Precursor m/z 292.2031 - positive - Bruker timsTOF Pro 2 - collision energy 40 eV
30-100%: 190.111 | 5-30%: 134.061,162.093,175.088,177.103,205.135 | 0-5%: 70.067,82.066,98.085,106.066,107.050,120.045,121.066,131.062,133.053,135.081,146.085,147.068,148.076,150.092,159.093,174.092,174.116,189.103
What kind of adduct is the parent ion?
[M+H]+
The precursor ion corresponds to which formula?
C16H26N3O2+
Which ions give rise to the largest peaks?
205.135 C12H17N2O+, 190.111 C11H14N2O+, 177.103 C10H13N2O+, 175.088 C10H11N2O+, 162.093 C10H12NO+, 146.085 C9H10N2+, 134.061 C8H8NO+, 70.067 C4H8N+
Loss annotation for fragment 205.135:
C4H9NO
Which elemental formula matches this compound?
C16H25N3O2
How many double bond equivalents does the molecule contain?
6
Which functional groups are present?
amide, methoxy, tertiary amine, aniline nitrogen, benzene ring, piperazine
Predicted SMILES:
CCNC(=O)CCN1CCN(c2ccccc2OC)CC1
